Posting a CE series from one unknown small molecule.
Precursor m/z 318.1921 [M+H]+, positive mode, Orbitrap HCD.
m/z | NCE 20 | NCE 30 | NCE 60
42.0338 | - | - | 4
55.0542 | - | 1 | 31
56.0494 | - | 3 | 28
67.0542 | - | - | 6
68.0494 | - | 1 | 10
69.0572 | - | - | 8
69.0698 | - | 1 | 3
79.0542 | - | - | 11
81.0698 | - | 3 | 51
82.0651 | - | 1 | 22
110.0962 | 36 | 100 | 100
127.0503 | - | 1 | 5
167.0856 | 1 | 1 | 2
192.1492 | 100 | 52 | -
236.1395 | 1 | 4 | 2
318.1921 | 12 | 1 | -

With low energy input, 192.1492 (C11H18N3+) is the prominent product ion; with high energy input, 110.0962 (C7H12N+) is.
- What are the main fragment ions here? 192.1492 C11H18N3+, 110.0962 C7H12N+, 82.0651 C5H8N+, 81.0698 C6H9+, 79.0542 C6H7+, 68.0494 C4H6N+, 56.0494 C3H6N+, 55.0542 C4H7+
- Molecular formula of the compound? C16H23N5O2
- Assigned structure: COc1cnc(OC2CCN(CCn3cc(C)cn3)CC2)nc1
